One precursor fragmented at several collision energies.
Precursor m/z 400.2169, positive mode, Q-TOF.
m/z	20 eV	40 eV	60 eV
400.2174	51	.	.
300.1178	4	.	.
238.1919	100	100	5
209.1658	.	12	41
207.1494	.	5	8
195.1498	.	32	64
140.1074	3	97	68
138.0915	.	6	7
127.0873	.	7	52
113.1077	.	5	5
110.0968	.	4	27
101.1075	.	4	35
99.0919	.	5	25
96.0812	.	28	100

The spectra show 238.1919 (C13H24N3O+) as the strongest signal at low energy, with 96.0812 (C6H10N+) taking its place at high energy.
adduct	[M+H]+
fragments	238.1919 C13H24N3O+, 209.1658 C12H21N2O+, 195.1498 C11H19N2O+, 140.1074 C8H14NO+, 127.0873 C6H11N2O+, 110.0968 C7H12N+, 101.1075 C5H13N2+, 99.0919 C5H11N2+
formula	C21H29N5OS
smiles	CN1CCN(C(=O)CC2CCN(Cc3nnc(-c4ccccc4)s3)CC2)CC1
